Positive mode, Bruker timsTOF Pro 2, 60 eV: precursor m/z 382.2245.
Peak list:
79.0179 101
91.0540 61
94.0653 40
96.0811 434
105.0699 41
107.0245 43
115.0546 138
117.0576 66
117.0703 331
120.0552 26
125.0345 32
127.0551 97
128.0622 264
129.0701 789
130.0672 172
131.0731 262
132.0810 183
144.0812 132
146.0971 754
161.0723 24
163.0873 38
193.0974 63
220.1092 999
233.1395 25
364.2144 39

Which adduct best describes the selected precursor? [M+H]+. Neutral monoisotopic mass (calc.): 381.2165. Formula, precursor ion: C21H28N5O2+. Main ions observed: 220.1092 C11H14N3O2+, 146.0971 C10H12N+, 132.0810 C9H10N+, 131.0731 C9H9N+, 129.0701 C10H9+, 128.0622 C10H8+, 117.0703 C9H9+, 96.0811 C6H10N+. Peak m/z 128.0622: C10H8+. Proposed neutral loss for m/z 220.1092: C10H14N2. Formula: C21H27N5O2. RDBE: 11. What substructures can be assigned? amide, secondary amine, benzene ring, piperidine, pyrazole. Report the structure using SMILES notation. O=C(NCC1NCCc2ccccc21)c1cc2n(n1)CC1(CCNCC1)OC2.
